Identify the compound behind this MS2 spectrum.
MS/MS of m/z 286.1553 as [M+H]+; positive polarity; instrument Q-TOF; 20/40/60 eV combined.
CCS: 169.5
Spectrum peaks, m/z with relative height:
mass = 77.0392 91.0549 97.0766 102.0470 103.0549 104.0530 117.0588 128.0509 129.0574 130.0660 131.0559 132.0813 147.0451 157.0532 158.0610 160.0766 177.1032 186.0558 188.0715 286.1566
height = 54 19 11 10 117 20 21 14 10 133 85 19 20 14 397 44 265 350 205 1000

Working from [M+H]+: M = 286.1553 - 1.0073 = 285.1480 Da.
Accurate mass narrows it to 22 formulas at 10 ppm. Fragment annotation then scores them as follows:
C8H21ClFN7O 0.0 ppm, 71%
C7H21FN7O2P +0.7 ppm, 94%
C16H19N3O2 +1.0 ppm, 92%
C11H20ClN7 +4.0 ppm, 52%
C9H16FN9O +6.4 ppm, 66%
Result: C16H19N3O2 (+1.0 ppm, RDBE 9). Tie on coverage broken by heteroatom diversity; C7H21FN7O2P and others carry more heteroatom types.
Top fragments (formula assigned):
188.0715 C11H10NO2+, loss of C5H10N2
186.0558 C11H8NO2+, loss of C5H12N2
177.1032 C10H13N2O+, loss of C6H7NO
158.0610 C10H8NO+, loss of C6H12N2O
130.0660 C9H8N+, loss of C7H12N2O2
Pretty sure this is Cc1nc(-c2ccco2)ccc1C(=O)N1CCN(C)CC1 - formula checks out as C16H19N3O2.
